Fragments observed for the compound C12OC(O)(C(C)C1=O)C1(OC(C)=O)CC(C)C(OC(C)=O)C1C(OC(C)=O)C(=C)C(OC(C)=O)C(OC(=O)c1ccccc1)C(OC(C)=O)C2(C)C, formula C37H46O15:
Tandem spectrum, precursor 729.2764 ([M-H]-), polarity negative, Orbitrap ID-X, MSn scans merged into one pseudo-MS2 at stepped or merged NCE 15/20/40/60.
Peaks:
BEGIN PEAKS
59.013: 0.39
77.040: 0.06
121.029: 1.00
END PEAKS
